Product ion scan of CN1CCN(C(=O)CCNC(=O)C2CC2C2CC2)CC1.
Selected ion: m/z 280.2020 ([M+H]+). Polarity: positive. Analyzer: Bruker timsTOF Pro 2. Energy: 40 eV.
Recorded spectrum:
77.0388 7 C6H5+
79.0545 40 C6H7+
81.0701 100 C6H9+
99.0919 7 C5H11N2+
101.1077 89 C5H13N2+
109.0650 50 C7H9O+
112.0759 16 C6H10NO+
126.0920 7 C7H12NO+
127.0870 11 C6H11N2O+
138.0915 5 C8H12NO+
155.1183 38 C8H15N2O+
172.1446 6 C8H18N3O+
Ion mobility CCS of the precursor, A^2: 165.2
